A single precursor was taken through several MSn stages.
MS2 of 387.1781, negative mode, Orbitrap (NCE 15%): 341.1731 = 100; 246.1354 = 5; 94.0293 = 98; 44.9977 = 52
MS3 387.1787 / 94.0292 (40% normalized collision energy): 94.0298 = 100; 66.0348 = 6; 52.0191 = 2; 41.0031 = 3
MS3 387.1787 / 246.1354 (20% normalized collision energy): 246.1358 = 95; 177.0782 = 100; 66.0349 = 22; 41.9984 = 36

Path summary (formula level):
C18H23N6O4-, minus C13H19N5O3 gives C5H4NO-
C18H23N6O4-, minus C6H7NO3 gives C12H16N5O-
Adduct: [M+HCOO]-
Assigned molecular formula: C17H22N6O2
Structure, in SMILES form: Cc1nc2n(n1)CC(NC(=O)N1CCC(Oc3ccncc3)C1)CC2
